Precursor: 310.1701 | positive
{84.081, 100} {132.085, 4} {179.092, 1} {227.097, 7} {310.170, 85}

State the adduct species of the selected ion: [M+H]+. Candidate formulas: C14H29ClNO2P (+1.2 ppm), C14H23N5OS (+1.6 ppm), C19H20FN3 (-4.2 ppm), C11H21F2N5O3 (+5.1 ppm); 19 CHNOPSFCl formulas within 10 ppm. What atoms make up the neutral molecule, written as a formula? C14H23N5OS. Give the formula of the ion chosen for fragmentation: C14H24N5OS+. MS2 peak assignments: 227.097 C9H15N4OS+; 132.085 C6H14NS+; 84.081 C5H10N+. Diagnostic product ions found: 84.081 = tetrahydropyridinium (piperidine type). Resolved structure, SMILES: n1c(C(=O)N2CCSC(C)C2C)ncn1C1CCCNC1. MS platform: Bruker timsTOF Pro 2. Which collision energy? 20 eV. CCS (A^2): 179.0.
